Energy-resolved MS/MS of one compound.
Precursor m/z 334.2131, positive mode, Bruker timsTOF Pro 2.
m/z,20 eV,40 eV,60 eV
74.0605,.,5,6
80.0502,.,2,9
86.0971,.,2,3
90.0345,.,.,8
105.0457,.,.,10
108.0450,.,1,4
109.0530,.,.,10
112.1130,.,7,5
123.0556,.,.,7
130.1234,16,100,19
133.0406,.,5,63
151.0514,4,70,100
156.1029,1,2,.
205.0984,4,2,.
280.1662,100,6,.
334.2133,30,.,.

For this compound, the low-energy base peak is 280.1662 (C14H22N3O3+) and the high-energy base peak is 151.0514 (C7H7N2O2+).
adduct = [M+H]+
fragments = 280.1662 C14H22N3O3+, 151.0514 C7H7N2O2+, 133.0406 C7H5N2O+, 130.1234 C7H16NO+
formula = C18H27N3O3
smiles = CCCC1CN(C(=O)NCc2ccnc(OCC3CC3)c2)CCO1
